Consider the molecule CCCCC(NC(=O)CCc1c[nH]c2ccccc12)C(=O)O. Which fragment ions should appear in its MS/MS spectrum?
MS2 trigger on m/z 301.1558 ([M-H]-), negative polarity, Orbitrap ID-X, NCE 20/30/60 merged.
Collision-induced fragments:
58.0291;3
116.0496;6
128.1070;9
130.0862;100
172.0966;7
184.0964;3
257.1642;3
301.1537;42
